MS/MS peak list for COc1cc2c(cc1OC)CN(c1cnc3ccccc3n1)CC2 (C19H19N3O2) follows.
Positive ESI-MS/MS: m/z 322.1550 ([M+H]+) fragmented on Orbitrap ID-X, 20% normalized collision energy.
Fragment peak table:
322.1544;1.00 [C19H20N3O2+]
177.0909;0.17 [C11H13O2+]
165.0909;0.03 [C10H13O2+]
